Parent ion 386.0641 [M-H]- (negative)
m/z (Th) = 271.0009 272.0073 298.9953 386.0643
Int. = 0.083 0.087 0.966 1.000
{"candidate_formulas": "C18H17N3O3S2 (+0.6 ppm), C12H22ClF4NO2S2 (-0.7 ppm), C20H16Cl2FN3 (+2.2 ppm); 167 CHNOPSFCl formulas within 10 ppm", "formula": "C18H17N3O3S2", "fragments": "298.9953 C14H7N2O2S2-; 271.0009 C13H7N2OS2-", "smiles": "O=C(CSc1nc(O)c2c(-c3ccccc3)csc2n1)N1CCOCC1", "instrument": "Bruker timsTOF Pro 2", "collision_energy": "20 eV", "ccs": "202.2"}
